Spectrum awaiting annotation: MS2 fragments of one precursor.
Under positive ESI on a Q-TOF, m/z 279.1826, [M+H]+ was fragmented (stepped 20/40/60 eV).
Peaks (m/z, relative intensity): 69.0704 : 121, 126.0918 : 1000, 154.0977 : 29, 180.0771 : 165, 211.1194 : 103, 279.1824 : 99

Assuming [M+H]+, subtracting the adduct gives 279.1826 - 1.0073 = 278.1753 Da for the neutral.
The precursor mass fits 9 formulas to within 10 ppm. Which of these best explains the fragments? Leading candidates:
C12H27N2O3P -2.2 ppm, 100%
C14H22N4O2 +3.8 ppm, 100%
C9H23ClN8 +6.8 ppm, 98%
C9H20F2N8 -9.3 ppm, 81%
C14H22N4O2 and C12H27N2O3P tie on the fragments. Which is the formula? C14H22N4O2 (+3.8 ppm, RDBE 6).
Annotated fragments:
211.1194 C9H15N4O2+, loss of C5H8
180.0771 C8H10N3O2+, loss of C6H13N
126.0918 C7H12NO+, loss of C7H11N3O
69.0704 C5H9+, loss of C9H14N4O2
Rough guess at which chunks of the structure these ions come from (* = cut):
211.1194 *N(C)C(=O)N1CCC(c2nc(C)no2)C1
180.0771 *C(=O)N1CCC(c2nc(C)no2)C1
126.0918 *C(=O)N(C)C1CCCC1
69.0704 *C1CCCC1
Annotation: Cc1noc(C2CCN(C(=O)N(C)C3CCCC3)C2)n1, C14H22N4O2
